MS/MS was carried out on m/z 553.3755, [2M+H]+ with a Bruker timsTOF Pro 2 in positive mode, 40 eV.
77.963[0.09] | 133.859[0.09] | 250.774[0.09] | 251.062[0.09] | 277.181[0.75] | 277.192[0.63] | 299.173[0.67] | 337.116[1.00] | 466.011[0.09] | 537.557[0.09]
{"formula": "C16H24N2O2"}
